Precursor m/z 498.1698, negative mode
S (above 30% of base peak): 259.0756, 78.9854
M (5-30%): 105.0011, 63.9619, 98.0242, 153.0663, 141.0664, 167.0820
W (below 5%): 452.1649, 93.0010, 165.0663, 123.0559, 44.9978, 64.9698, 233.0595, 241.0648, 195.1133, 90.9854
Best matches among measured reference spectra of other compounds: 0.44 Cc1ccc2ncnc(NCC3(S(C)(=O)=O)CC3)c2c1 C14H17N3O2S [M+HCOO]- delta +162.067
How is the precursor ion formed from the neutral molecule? [M+HCOO]-
Which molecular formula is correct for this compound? C24H27N3O4S
Translate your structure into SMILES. O=C(NCCN1CCS(=O)(=O)CC1)C1CC(=O)N(c2ccc3c(c2)Cc2ccccc2-3)C1
Instrument: Orbitrap ID-X
Collision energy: NCE 15/20/60 merged
